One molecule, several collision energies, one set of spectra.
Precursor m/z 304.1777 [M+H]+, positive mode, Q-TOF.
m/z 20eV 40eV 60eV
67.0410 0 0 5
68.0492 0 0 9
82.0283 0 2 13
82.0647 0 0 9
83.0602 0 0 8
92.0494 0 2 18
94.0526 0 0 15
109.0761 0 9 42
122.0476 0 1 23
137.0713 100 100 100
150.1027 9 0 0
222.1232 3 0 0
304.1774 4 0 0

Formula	C15H21N5O2
Smiles	CCc1nn(C)cc1C(=O)NC1CCOC1c1cnn(C)c1
